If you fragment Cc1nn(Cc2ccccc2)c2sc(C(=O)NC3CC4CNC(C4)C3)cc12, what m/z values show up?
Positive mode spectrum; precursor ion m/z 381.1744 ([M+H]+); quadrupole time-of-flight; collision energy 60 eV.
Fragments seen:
91.055 100
255.059 31
110.097 3
